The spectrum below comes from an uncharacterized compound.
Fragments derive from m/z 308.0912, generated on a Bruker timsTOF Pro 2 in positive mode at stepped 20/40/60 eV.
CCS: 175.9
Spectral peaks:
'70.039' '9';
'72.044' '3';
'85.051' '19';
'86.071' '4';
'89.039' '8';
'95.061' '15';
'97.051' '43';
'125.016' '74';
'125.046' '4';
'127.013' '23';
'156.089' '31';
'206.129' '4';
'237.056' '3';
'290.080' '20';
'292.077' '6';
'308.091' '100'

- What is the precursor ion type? [M+H]+
- Candidate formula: C13H14ClN5O2
- Enter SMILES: c1cc(Cl)ccc1CC(=O)Nc1ncn(CC(=O)NC)n1
